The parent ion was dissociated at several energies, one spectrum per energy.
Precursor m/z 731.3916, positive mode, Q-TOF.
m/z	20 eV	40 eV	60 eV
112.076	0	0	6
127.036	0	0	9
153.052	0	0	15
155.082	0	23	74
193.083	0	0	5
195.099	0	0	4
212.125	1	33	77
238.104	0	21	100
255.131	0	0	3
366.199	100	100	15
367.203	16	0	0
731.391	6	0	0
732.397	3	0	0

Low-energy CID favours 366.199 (C19H26F2N3O2+), whereas high-energy CID favours 238.104 (C13H14F2NO+).
{"adduct": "[2M+H]+", "fragments": "366.199 C19H26F2N3O2+; 238.104 C13H14F2NO+; 212.125 C12H16F2N+", "formula": "C19H25F2N3O2", "smiles": "CC1(CNC(=O)N2CCC(Cc3cc(F)cc(F)c3)CC2)CCC(=O)N1"}
